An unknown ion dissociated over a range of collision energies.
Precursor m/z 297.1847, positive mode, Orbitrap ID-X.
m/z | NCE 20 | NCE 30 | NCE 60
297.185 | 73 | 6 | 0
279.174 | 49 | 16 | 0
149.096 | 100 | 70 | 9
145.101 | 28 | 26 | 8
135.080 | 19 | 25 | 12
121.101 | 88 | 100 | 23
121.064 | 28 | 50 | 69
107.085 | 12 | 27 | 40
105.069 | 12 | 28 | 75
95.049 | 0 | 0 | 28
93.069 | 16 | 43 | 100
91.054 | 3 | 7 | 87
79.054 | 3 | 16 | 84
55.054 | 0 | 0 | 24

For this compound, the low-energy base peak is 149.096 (C10H13O+) and the high-energy base peak is 93.069 (C7H9+).
What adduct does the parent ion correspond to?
[M+H]+
Based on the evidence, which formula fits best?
C20H24O2
Assigned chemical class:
Androstane steroids
Known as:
Exemestane
2D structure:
C12(C)CCC3C(CC(=C)C4=CC(=O)C=CC43C)C1CCC2=O
